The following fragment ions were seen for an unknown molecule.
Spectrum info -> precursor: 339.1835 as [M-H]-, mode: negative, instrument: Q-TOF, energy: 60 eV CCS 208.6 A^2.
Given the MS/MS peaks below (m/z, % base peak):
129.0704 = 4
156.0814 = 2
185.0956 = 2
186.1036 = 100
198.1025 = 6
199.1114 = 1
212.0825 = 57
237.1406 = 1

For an [M-H]- ion, the uncharged species has mass 339.1835 + 1.0073 = 340.1908 Da.
Taking C19H24N4O2 from the 37 candidates at 10 ppm (+2.5 ppm error, RDBE 10).
Interpreting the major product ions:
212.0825 C12H10N3O-, loss of C7H13NO
198.1025 C12H12N3-, loss of C7H11NO2
186.1036 C11H12N3-, loss of C8H11NO2
The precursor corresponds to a C19H24N4O2 species with structure C1CN(C(=O)CC)CC1C(=O)Nc1cc(-c2cc(C)cc(C)c2)n[nH]1.
Chiral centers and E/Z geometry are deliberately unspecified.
